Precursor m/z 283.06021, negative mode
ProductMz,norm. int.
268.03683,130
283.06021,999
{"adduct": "[M-H]-", "formula": "C16H12O5", "fragments": "268.03683 C15H8O5-", "np_class": "Shikimates and Phenylpropanoids > Isoflavonoids", "smiles": "COc1ccc(-c2coc3cc(O)cc(O)c3c2=O)cc1", "name": "biochanin A", "reported_from": "Trifolium pratense, Trifolium repens, Cicer arietinum, Virola surinamensis and others", "instrument": "Orbitrap ID-X", "collision_energy": "NCE 20"}
